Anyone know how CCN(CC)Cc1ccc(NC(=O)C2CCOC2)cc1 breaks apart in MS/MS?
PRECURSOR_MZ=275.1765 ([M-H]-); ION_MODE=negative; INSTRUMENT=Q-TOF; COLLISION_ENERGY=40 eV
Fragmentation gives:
85.029:5[C4H5O2-] 104.051:7[C7H6N-] 132.045:33[C8H6NO-] 203.094:100[C12H13NO2-] 275.174:4
